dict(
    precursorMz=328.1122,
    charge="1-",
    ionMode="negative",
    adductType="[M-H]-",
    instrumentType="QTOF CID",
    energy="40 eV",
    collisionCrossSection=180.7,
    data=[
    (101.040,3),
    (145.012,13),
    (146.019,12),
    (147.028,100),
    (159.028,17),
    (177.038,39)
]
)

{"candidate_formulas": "C17H19N3O2S (-1.0 ppm), C11H24ClN3O4S (+5.7 ppm), C13H15N9S (+7.2 ppm); 54 CHNOPSFCl formulas within 10 ppm", "formula": "C17H19N3O2S", "smiles": "COCc1c(C(=O)Nc2ccnn2C(C)C)sc2ccccc12", "name": "3-(methoxymethyl)-N-[1-(propan-2-yl)-1H-pyrazol-5-yl]-1-benzothiophene-2-carboxamide"}
